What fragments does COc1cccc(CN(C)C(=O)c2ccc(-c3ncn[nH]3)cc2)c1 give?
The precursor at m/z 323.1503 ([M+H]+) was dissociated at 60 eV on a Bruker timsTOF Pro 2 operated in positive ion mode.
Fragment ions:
ion at 77.039, 23
ion at 78.047, 28
ion at 91.055, 100
ion at 106.042, 11
ion at 117.045, 9
ion at 121.065, 78
ion at 142.053, 8
ion at 144.056, 14
Collision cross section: 182.0
